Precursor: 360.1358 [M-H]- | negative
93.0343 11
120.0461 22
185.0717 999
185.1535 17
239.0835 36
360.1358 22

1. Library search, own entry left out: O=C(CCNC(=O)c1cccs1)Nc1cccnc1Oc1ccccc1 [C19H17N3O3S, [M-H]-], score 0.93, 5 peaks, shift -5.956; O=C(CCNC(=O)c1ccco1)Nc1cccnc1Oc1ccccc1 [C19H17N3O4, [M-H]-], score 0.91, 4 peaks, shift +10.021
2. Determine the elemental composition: C21H19N3O3
3. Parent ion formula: C21H18N3O3-
4. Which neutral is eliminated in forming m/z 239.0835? C7H7NO
5. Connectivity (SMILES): C(CNC(=O)c1ccccc1)C(=O)Nc1cccnc1Oc1ccccc1
6. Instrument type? Bruker timsTOF Pro 2
7. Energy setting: 20 eV
8. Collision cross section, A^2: 185.2
